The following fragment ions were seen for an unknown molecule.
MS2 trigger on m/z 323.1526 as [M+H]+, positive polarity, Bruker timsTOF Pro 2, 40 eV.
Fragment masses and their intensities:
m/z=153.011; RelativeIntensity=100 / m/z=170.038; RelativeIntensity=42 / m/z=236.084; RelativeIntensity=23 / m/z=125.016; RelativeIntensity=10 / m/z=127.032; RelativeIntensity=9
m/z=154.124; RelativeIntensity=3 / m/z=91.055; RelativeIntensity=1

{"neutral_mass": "322.1448", "precursor_ion": "C17H24ClN2O2+", "diagnostic_ions": "125.016 = chlorobenzyl", "formula": "C17H23ClN2O2", "smiles": "Cc1cc(Cl)ccc1C(=O)NC1CCCC1N1CCC(O)C1"}
